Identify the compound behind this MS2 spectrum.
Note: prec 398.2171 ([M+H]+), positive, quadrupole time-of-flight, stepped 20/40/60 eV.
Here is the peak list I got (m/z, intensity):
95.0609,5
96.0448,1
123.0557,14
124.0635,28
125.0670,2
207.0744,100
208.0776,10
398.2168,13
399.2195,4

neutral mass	397.2089
precursor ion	C19H27F3N5O+
fragments	207.0744 C8H10F3N2O+, 123.0557 C6H7N2O+, 95.0609 C5H7N2+
formula	C19H26F3N5O
rdbe	8
groups	tertiary amine, aniline nitrogen, pyridine, pyrrolidine, pyrazole, trifluoromethyl
smiles	Cc1cccc(NCC2CCN(Cc3c(C)nn(C)c3OCC(F)(F)F)C2)n1
